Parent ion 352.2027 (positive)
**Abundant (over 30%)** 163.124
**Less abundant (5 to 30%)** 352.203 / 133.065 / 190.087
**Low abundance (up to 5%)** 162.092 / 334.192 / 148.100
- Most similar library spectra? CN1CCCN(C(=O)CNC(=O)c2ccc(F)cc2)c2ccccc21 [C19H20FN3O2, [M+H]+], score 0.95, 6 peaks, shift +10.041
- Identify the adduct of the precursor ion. [M+H]+
- Formula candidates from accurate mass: C14H25N9S (+0.2 ppm), C21H25N3O2 (+2.1 ppm), C16H26ClN7 (+4.6 ppm), C18H29N3O2S (-7.5 ppm); 32 CHNOPSFCl formulas within 10 ppm
- Top-ranked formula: C21H25N3O2
- Annotated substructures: amide, aniline nitrogen, benzene ring
- What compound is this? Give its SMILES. Cc1cc(C)cc(C(=O)NCC(=O)N2CCCN(C)c3ccccc32)c1
- What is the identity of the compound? 3,5-dimethyl-N-[2-(5-methyl-2,3,4,5-tetrahydro-1H-1,5-benzodiazepin-1-yl)-2-oxoethyl]benzamide
- Which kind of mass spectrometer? Bruker timsTOF Pro 2
- Collision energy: 20 eV
- CCS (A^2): 188.8
